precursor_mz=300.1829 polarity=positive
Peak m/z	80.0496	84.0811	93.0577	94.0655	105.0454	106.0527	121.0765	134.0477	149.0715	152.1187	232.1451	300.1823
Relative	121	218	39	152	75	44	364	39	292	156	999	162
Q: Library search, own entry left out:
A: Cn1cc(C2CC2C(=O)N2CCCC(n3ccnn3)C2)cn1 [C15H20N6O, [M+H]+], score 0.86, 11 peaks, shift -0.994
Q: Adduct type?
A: [M+H]+
Q: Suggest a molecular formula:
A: C16H21N5O
Q: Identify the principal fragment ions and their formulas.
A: 232.1451 C13H18N3O+, 149.0715 C8H9N2O+, 121.0765 C7H9N2+
Q: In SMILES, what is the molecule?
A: Cn1cc(C2CC2C(=O)N2CCCC2Cn2cccn2)cn1
Q: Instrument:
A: Bruker timsTOF Pro 2
Q: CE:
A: stepped 20/40/60 eV
Q: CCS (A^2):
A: 176.9
